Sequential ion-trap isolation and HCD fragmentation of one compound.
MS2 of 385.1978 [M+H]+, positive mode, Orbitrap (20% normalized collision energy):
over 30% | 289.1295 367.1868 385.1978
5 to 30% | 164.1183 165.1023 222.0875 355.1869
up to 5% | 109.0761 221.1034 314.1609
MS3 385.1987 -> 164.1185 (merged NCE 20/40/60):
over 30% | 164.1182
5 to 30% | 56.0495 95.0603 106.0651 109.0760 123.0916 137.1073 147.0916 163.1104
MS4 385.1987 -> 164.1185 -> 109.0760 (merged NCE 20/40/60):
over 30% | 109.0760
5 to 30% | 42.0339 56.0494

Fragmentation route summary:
C19H25N6O3+ -(C10H11N3O3)-> C9H14N3+ -(C3H5N)-> C6H9N2+
1. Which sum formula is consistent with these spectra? C19H24N6O3
2. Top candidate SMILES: Cc1c(C2OCCC2NC(=O)c2cc(N3CCNC(=O)C3)ccn2)cnn1C
